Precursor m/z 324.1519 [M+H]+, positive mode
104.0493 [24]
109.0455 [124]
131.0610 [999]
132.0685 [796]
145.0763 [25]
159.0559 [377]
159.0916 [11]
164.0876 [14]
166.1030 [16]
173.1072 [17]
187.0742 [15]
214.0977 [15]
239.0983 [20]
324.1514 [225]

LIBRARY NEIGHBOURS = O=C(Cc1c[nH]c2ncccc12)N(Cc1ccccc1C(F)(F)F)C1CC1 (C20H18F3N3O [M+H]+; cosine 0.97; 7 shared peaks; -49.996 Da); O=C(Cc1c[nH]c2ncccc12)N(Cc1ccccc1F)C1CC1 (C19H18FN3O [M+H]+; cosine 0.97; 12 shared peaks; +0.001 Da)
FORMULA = C19H18FN3O
GROUPS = amide; benzene ring; pyridine; aryl fluoride
SMILES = O=C(Cc1c[nH]c2ncccc12)N(Cc1cccc(F)c1)C1CC1
NAME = N-cyclopropyl-N-[(3-fluorophenyl)methyl]-2-{1H-pyrrolo[2,3-b]pyridin-3-yl}acetamide
INSTRUMENT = Bruker timsTOF Pro 2
COLLISION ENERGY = 40 eV
CCS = 175.4
